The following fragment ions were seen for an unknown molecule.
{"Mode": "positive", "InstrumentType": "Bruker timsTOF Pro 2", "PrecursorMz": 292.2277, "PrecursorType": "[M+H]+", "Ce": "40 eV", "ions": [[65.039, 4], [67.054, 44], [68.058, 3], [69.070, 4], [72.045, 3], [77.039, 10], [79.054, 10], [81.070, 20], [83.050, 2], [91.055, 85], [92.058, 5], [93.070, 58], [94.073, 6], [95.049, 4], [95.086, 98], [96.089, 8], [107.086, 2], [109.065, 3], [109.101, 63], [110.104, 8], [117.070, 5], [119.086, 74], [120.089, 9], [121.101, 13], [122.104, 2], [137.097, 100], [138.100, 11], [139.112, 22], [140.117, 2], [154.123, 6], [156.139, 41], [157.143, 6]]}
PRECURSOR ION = C18H30NO2+
FORMULA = C18H29NO2
GROUPS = amide
SMILES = O=C(NC1CCCC12CCOCC2)C1CC12CCCCC2
